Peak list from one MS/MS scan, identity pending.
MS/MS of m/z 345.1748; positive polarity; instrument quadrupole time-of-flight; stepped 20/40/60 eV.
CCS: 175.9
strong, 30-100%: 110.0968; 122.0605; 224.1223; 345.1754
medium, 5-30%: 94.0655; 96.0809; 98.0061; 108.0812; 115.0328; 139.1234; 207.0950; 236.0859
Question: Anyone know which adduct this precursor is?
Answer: [M+H]+
Question: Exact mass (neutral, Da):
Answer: 344.1671
Question: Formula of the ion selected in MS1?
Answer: C18H25N4OS+
Question: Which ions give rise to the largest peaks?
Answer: 224.1223 C11H18N3S+; 122.0605 C7H8NO+; 110.0968 C7H12N+
Question: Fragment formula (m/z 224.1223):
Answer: C11H18N3S+
Question: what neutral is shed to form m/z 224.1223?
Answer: C7H7NO
Question: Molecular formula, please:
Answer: C18H24N4OS
Question: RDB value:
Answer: 9
Question: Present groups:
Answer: secondary amine; tertiary amine; pyridine; piperidine; thiazole
Question: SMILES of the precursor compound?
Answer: Cc1ccc(O)c(CN(Cc2nccs2)C2CC23CCNCC3)n1
